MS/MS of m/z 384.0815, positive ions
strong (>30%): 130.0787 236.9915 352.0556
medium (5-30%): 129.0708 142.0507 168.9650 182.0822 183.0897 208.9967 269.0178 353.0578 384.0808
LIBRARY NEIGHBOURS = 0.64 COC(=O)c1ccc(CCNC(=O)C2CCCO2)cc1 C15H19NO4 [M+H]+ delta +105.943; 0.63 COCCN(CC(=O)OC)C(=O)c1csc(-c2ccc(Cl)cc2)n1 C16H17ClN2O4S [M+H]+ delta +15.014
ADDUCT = [M+H]+
FORMULA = C17H22BrNO4
NEUTRAL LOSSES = CH4O (methanol) to 352.0556
NAME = 1-{2-[(3-bromophenyl)methyl]-4-methoxybutanoyl}pyrrolidine-3-carboxylic acid
SMILES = COCCC(Cc1cccc(Br)c1)C(=O)N1CCC(C(=O)O)C1
INSTRUMENT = Bruker timsTOF Pro 2
COLLISION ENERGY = 20/40/60 eV combined
CCS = 177.1
